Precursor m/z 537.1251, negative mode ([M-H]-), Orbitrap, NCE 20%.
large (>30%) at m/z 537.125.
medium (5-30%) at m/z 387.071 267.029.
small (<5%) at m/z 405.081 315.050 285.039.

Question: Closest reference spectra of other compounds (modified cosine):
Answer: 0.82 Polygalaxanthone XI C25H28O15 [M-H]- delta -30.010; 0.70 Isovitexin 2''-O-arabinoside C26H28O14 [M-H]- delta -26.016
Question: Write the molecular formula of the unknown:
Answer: C24H26O14
Question: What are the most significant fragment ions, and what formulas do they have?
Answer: 387.071 C19H15O9-; 315.050 C16H11O7-; 267.029 C15H7O5-
Question: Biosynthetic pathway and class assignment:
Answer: Shikimates and Phenylpropanoids; Xanthones; Plant xanthones
Question: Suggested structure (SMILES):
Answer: O=c1c2cc(O)ccc2oc2cc(O)c(C3OC(CO)C(O)C(O)C3OC3OCC(O)(CO)C3O)c(O)c12
Question: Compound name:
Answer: Sibiricaxanthone B
